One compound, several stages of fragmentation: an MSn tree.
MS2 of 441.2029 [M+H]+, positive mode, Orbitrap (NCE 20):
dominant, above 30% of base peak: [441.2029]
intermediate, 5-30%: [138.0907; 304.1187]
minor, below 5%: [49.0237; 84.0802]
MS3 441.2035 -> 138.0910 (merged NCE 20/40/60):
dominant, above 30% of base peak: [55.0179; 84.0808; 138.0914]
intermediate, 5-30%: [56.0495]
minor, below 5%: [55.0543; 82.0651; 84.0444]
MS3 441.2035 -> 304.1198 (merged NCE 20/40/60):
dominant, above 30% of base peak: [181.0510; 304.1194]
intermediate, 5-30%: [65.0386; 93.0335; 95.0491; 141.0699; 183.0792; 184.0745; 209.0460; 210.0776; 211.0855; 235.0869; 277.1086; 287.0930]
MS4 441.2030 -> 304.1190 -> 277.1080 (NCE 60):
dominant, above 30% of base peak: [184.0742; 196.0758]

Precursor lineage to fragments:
C25H25N6O2+ -(C17H13N5O)-> C8H12NO+
C25H25N6O2+ -(C8H11NO)-> C17H14N5O+ -(CHN)-> C16H13N4O+
1. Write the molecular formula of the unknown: C25H24N6O2
2. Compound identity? Ibrutinib
3. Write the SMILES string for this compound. C=CC(=O)N1CCCC(n2nc(-c3ccc(Oc4ccccc4)cc3)c3c(N)ncnc32)C1
